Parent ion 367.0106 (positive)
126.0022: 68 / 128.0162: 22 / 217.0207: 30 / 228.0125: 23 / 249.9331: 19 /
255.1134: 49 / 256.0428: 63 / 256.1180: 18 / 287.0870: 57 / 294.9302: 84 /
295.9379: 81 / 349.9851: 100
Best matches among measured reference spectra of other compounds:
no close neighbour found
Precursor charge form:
[M+H]+
What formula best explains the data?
C15H15BrN2O2S
Give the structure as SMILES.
Cc1nscc1C(=O)N1CC(C)(C)Oc2cc(Br)ccc21
Instrument:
Bruker timsTOF Pro 2
Energy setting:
40 eV
CCS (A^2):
176.7
